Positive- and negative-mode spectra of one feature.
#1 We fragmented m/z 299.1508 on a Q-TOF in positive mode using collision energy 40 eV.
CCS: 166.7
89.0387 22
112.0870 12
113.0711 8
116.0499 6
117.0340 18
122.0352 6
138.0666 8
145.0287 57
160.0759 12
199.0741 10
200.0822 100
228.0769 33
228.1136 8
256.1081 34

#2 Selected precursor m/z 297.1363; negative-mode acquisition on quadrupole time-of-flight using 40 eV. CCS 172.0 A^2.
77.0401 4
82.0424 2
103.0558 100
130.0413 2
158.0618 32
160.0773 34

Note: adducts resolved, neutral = 298.1435 from 299.1508 as [M+H]+, 298.1436 from 297.1363 as [M-H]-.
1. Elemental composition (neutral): C16H18N4O2
2. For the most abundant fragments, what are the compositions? from the [M-H]- precursor, 160.0773 C10H10NO-; 158.0618 C10H8NO-; 103.0558 C8H7-; 77.0401 C6H5-
3. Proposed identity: N-(1-ethyl-1H-pyrazol-5-yl)-2-methyl-1-oxo-1,2,3,4-tetrahydroisoquinoline-4-carboxamide
4. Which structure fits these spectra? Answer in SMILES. CCn1nccc1NC(=O)C1CN(C)C(=O)c2ccccc21
